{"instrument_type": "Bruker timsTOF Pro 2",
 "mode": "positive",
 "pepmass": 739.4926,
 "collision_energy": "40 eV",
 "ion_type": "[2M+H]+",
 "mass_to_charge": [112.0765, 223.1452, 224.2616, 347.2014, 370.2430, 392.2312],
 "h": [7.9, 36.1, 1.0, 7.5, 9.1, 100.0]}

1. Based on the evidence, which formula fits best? C22H31N3O2
2. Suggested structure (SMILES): O=C(NC1CCC(C(=O)N2CCCCC2)C1)NC1CCC1c1ccccc1
